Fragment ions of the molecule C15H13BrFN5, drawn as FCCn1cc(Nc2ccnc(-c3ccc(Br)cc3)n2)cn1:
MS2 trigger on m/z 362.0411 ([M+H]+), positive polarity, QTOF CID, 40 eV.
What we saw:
strong (>30%): 181.0888 181.9602 362.0416 [C15H14BrFN5+]
medium (5-30%): 108.0563 [C5H6N3+] 127.0668 135.0670 154.0777 161.0824 261.9982 289.0082 316.0202 [C13H11BrN5+] 342.0349 [C15H13BrN5+]
